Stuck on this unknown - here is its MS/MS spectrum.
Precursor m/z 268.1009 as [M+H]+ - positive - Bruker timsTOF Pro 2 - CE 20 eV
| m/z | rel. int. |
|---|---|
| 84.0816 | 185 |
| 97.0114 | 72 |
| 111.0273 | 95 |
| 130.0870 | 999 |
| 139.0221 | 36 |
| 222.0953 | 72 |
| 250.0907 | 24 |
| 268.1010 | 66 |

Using [M+H]+, the arithmetic 268.1009 - 1.0073 gives 267.0936 Da for M.
The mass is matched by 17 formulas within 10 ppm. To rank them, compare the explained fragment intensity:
C13H17NO3S +2.7 ppm, 100%
C7H18N5O2PS +6.5 ppm, 100%
C10H18FNO4S -1.6 ppm, 98%
C8H12F3N5O2 -2.6 ppm, 89%
C10H15F2NO5 +6.7 ppm, 89%
Tied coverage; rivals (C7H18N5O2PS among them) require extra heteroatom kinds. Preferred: C13H17NO3S, +2.7 ppm, RDBE 6.
The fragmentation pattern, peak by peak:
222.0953 C12H16NOS+, loss of formic acid (or H2O + CO) (CH2O2)
130.0870 C6H12NO2+, loss of C7H6OS
111.0273 C6H7S+, loss of C7H11NO3
97.0114 C5H5S+, loss of C8H13NO3
84.0816 C5H10N+, loss of C8H8O3S; tetrahydropyridinium (piperidine type)
Substructure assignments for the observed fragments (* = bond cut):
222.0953 *C1CCCCN1C(=O)CCc1ccsc1
130.0870 *N1CCCCC1C(=O)O
111.0273 *CCc1ccsc1
97.0114 *Cc1ccsc1
The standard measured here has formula C13H17NO3S and structure O=C(O)C1CCCCN1C(=O)CCc1ccsc1.
Chiral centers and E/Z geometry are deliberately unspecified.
